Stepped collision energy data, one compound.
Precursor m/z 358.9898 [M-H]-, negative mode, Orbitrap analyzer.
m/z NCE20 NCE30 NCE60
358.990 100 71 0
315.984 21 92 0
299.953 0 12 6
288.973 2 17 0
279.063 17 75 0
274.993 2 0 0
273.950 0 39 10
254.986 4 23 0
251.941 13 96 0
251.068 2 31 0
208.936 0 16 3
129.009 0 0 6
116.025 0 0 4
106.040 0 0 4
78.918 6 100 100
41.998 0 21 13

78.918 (Br-) becomes the base peak at high energy, while 358.990 (C13H8BrN6O2-) holds that role at low energy.
- Give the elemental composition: C13H9BrN6O2
- Structure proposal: o1nc(-c2cnn(C)c2)nc1-c1cc(Br)cc2[nH]c(=O)[nH]c12
